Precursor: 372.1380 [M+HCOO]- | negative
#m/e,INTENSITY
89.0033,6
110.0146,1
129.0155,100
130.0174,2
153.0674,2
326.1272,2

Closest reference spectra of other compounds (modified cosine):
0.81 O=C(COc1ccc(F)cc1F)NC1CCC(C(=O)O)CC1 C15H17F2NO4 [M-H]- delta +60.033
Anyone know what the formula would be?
C15H19F2N3O3
Annotate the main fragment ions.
129.0155 C6H3F2O-, 89.0033 C6HO-
Canonical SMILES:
c1(OCCNC(=O)NC2CCCCNC2=O)ccc(F)c(F)c1
Instrument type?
Bruker timsTOF Pro 2
CE:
stepped 20/40/60 eV
CCS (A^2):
187.6
